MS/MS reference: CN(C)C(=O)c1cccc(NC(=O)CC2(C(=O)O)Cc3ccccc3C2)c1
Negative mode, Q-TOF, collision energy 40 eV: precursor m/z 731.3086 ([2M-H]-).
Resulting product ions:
201.055|8 [C12H9O3-]  321.161|5 [C20H21N2O2-]
347.139|9 [C21H19N2O3-]  365.151|100 [C21H21N2O4-]
